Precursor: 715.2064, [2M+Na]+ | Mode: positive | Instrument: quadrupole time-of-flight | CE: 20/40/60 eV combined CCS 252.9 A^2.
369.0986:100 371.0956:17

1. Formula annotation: C18H19ClN2O3
2. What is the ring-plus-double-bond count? 10
